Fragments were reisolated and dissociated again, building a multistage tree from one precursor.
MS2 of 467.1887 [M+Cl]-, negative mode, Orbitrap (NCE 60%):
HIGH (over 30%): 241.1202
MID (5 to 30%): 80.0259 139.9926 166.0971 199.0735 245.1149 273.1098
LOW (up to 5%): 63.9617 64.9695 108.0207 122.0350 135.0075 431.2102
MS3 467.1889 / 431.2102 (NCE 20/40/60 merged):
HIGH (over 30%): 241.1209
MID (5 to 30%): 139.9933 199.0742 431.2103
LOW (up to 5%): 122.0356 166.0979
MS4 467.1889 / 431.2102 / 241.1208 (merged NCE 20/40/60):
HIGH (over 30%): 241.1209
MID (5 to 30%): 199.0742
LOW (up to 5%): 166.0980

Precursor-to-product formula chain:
C22H32ClN4O3S-, minus ClH gives C22H31N4O3S-, minus C8H16NO2S gives C14H15N3O-
- What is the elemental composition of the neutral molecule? C22H32N4O3S
- What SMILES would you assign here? CCN(C1CCCCC1)S(=O)(=O)c1ccc(C(=O)Nc2cc(C)nn2C(C)C)cc1
